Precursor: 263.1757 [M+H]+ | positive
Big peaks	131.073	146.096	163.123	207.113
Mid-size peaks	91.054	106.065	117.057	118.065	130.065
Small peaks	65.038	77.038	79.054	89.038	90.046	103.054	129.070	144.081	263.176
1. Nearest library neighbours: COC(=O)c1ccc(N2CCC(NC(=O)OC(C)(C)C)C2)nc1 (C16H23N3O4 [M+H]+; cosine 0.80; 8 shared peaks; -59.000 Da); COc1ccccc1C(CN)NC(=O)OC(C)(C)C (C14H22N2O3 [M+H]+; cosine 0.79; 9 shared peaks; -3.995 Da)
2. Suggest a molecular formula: C15H22N2O2
3. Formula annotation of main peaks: 207.113 C11H15N2O2+; 163.123 C10H15N2+; 146.096 C10H12N+; 131.073 C9H9N+; 118.065 C8H8N+
4. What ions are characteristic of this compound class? 91.054 = benzyl/tropylium
5. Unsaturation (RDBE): 6
6. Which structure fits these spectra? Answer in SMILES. CC(C)(C)OC(=O)NCC1CNc2ccccc2C1
7. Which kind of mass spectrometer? Orbitrap ID-X, MSn scans merged into one pseudo-MS2
8. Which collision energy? NCE 15/20/40/60 merged
